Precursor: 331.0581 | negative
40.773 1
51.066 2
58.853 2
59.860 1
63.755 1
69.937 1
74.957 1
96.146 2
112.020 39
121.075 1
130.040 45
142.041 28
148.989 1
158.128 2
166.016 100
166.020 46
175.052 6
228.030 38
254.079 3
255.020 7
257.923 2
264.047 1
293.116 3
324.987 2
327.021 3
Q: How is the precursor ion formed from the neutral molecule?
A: [M-H]-
Q: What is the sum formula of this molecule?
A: C13H12ClF3N4O
Q: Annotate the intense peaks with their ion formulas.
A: 142.041 C8H4N3-; 130.040 C7H4N3-; 112.020 C5H3FNO-
Q: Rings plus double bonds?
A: 8
Q: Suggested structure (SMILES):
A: Cc1c(Cl)cnc(N2CC(C(N)=O)C(C(F)(F)F)C2)c1C#N
Q: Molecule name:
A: (3S,4S)-1-(5-chloro-3-cyano-4-methylpyridin-2-yl)-4-(trifluoromethyl)pyrrolidine-3-carboxamide
Q: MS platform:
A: Bruker timsTOF Pro 2
Q: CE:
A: 40 eV
Q: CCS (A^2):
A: 178.0
